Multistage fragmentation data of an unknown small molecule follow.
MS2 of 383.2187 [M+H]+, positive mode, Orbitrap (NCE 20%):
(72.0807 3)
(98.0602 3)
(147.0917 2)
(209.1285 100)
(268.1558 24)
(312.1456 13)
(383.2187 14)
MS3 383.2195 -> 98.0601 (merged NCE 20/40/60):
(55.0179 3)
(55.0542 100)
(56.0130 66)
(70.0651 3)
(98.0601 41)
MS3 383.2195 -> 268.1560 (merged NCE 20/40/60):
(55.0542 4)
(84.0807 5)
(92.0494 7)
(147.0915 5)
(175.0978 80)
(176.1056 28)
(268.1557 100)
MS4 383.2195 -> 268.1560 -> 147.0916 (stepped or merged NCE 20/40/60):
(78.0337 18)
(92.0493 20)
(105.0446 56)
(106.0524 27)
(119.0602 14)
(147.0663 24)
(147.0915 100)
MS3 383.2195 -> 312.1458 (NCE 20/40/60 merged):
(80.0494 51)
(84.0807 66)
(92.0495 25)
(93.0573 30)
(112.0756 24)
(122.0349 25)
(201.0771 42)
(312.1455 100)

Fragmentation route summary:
C20H27N6O2+ -(C15H19N5O)-> C5H8NO+
C20H27N6O2+ -(C5H9NO2)-> C15H18N5+ -(C6H7N3)-> C9H11N2+
C20H27N6O2+ -(C4H9N)-> C16H18N5O2+
1. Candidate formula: C20H26N6O2
2. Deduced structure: O=C(Nc1cnn(Cc2ccncc2)c1)C1CCCN(C(=O)N2CCCC2)C1
